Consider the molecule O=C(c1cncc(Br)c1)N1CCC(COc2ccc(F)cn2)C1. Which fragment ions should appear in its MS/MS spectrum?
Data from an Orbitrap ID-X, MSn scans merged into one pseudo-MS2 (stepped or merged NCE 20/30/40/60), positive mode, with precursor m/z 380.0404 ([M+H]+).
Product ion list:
- (183.9391 100) = C6H3BrNO+
- (155.9441 91) = C5H3BrN+
- (267.0127 78) = C11H12BrN2O+
- (76.0180 68) = C5H2N+
- (380.0399 53) = C16H16BrFN3O2+
- (173.9548 39)
- (179.0978 16) = C10H12FN2+
- (50.0151 15) = C4H2+
- (128.9333 13)
- (77.0259 10) = C5H3N+
- (125.0508 9)
- (212.9658 9) = C7H6BrN2O+
